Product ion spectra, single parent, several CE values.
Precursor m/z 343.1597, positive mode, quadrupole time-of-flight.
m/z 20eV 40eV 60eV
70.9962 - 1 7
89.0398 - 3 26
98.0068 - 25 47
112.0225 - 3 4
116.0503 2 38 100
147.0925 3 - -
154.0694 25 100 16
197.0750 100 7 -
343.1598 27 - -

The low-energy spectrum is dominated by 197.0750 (C9H13N2OS+), the high-energy spectrum by 116.0503 (C8H6N+).
ADDUCT	[M+H]+
FORMULA	C18H22N4OS
SMILES	CN(Cc1ccc(C#N)cc1)C(=O)NCc1csc(C(C)(C)C)n1
